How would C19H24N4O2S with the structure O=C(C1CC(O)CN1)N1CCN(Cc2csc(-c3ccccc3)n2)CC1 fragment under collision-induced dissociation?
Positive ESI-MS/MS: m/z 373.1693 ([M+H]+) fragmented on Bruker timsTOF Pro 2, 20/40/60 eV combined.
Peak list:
strong (>30%): 174.038 260.122 373.169
medium (5-30%): 86.061 104.050 355.160
weak (<5%): 68.050 70.996
